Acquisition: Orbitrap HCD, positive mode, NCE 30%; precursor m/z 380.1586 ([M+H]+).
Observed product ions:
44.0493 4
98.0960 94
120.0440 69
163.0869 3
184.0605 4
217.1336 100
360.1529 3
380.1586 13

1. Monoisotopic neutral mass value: 379.1508
2. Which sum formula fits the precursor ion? C19H21F3N3O2+
3. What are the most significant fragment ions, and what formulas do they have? 217.1336 C13H17N2O+; 120.0440 C7H6NO+; 98.0960 C6H12N+; 44.0493 C2H6N+
4. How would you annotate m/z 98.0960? C6H12N+
5. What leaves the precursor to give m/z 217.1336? C6H4F3NO
6. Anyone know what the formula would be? C19H20F3N3O2
7. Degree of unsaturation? 10
8. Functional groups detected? amide; pyridine; piperidine; trifluoromethyl
9. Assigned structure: O=C(Cc1cccnc1)N1CCCC(COc2ncccc2C(F)(F)F)C1
